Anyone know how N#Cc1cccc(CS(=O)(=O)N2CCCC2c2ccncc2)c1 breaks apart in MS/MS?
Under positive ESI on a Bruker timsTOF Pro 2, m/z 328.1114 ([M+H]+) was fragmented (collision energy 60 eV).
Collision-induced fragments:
**MODERATE [5-30%]** 79.0419 80.0496 105.0449 120.0804 145.0765 147.0923
**INTENSE [above 30% of base peak]** 93.0581 119.0610
CCS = 168.6
